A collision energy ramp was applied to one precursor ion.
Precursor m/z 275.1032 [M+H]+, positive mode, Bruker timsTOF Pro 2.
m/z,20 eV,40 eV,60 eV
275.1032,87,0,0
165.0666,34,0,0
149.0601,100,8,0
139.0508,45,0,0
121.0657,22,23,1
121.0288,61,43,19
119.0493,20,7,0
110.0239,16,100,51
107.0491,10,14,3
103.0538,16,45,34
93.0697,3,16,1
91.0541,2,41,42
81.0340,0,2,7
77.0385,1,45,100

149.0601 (C9H9O2+) dominates at low energy and 77.0385 (C6H5+) at high energy.
{"fragments": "165.0666 C8H9N2O2+; 149.0601 C9H9O2+; 139.0508 C6H7N2O2+; 121.0657 C8H9O+; 121.0288 C7H5O2+; 119.0493 C8H7O+; 110.0239 C5H4NO2+; 107.0491 C7H7O+", "formula": "C14H14N2O4", "smiles": "Cc1cc(C(=O)NCC2COc3ccccc3O2)no1", "name": "N-[(2,3-dihydro-1,4-benzodioxin-2-yl)methyl]-5-methyl-1,2-oxazole-3-carboxamide"}
